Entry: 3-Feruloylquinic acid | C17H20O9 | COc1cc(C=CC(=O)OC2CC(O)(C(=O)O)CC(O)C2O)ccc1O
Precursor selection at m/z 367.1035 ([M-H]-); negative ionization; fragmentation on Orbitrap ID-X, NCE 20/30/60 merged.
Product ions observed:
short [<5%]:
67.0183 [C4H3O-],111.0446 [C6H7O2-]
medium [5-30%]:
93.0340 [C6H5O-],134.0365 [C8H6O2-],173.0451 [C7H9O5-],367.1048,87.0081 [C3H3O3-],85.0288 [C4H5O2-],193.0499 [C10H9O4-]
tall [>30%]:
191.0557 [C7H11O6-]
